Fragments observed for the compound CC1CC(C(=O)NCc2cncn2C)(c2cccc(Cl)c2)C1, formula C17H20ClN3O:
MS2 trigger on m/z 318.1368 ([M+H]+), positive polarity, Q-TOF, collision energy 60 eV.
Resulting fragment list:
81.0452 2 C4H5N2+
83.0609 19 C4H7N2+
95.0608 100 C5H7N2+
96.0563 3 C4H6N3+
101.0393 10 C8H5+
102.0470 29 C8H6+
110.0718 6 C5H8N3+
122.0716 2 C6H8N3+
125.0161 2 C7H6Cl+
129.0702 3 C10H9+
137.0158 84 C8H6Cl+
276.0906 4 C14H15ClN3O+
